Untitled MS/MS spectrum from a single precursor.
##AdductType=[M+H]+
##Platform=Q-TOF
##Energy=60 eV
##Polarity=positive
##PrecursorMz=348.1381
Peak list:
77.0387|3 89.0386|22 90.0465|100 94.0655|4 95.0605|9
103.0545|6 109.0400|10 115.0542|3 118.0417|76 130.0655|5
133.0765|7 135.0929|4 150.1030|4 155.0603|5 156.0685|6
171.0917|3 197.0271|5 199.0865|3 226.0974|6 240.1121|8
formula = C17H21N3O3S
groups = amide, sulfone, benzene ring, pyrrolidine, pyrazole
smiles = Cn1cc(C2CCCN2C(=O)c2cccc(CS(C)(=O)=O)c2)cn1
